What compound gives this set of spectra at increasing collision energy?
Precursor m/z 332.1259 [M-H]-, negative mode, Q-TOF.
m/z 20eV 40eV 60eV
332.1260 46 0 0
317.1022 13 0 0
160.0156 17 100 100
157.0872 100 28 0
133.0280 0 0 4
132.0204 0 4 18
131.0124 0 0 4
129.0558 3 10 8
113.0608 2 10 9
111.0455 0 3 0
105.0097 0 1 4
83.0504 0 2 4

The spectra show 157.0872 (C8H13O3-) as the strongest signal at low energy, with 160.0156 (C7H2N3O2-) taking its place at high energy.
- Which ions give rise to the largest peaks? 317.1022 C15H15N3O5-, 160.0156 C7H2N3O2-, 157.0872 C8H13O3-, 132.0204 C6H2N3O-, 129.0558 C6H9O3-, 113.0608 C6H9O2-
- Molecular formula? C16H19N3O5
- Deduced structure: CCOC(=O)C1(C(=O)Nc2cnc3onc(C)c3c2)CCOCC1
- What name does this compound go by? ethyl 4-({3-methyl-[1,2]oxazolo[5,4-b]pyridin-5-yl}carbamoyl)oxane-4-carboxylate
